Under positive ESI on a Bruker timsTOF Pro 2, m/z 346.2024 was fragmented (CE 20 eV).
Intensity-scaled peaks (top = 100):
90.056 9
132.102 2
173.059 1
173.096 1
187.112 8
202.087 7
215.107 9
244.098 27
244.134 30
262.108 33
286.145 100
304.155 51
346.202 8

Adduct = [M+H]+
Neutral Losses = C3H6 (propene) to 304.155
Formula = C20H27NO4
Smiles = Cc1cc2occ(CC(=O)NCCC(=O)OC(C)C)c2cc1C(C)C
